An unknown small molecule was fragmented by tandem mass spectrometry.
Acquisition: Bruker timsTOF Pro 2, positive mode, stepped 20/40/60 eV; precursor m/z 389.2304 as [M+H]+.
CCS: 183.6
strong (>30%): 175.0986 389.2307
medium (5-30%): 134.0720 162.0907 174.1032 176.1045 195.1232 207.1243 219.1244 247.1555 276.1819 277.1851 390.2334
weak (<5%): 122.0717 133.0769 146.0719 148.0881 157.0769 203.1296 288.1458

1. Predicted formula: C19H28N6O3
2. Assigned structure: COCc1cc(CNC2CCN(c3nc(C(=O)N(C)C)nc(C)c3C)C2)no1
